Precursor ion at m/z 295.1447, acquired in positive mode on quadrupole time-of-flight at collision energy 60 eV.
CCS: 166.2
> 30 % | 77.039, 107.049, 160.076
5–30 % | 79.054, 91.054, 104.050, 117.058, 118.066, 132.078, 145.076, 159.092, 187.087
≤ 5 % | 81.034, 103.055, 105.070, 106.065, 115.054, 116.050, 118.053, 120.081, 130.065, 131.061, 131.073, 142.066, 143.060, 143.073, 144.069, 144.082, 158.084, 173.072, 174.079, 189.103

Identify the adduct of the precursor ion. [M+H]+
Formula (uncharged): C18H18N2O2
Structural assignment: c1(O)cccc(CNc2ccc(C)c(-c3nc(C)co3)c2)c1
Which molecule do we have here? 3-({[4-methyl-3-(4-methyl-1,3-oxazol-2-yl)phenyl]amino}methyl)phenol
